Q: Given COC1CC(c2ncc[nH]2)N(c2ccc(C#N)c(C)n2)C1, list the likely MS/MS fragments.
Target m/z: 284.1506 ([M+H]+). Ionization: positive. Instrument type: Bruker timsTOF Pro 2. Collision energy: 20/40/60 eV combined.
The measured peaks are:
# Major, over 30%
117.046 [C7H5N2+] 119.061 [C7H7N2+] 158.071 [C9H8N3+] 184.088 [C11H10N3+] 216.113 [C12H14N3O+] 284.147
# Moderate, 5 to 30%
79.039 89.038 90.034 [C6H4N+] 116.050 130.065 143.062 [C9H7N2+] 145.027 157.075 [C10H9N2+] 187.075 [C10H9N3O+]
Collision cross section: 167.3
